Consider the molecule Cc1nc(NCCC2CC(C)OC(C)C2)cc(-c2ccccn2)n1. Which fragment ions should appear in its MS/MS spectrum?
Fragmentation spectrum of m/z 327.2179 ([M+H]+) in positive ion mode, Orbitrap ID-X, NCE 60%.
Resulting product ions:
55.0542; 52 = C4H7+
81.0698; 23 = C6H9+
129.0447; 38 = C8H5N2+
146.0713; 33 = C8H8N3+
170.0714; 71 = C10H8N3+
187.0979; 92 = C10H11N4+
199.0978; 100 = C11H11N4+
200.1056; 22 = C11H12N4+
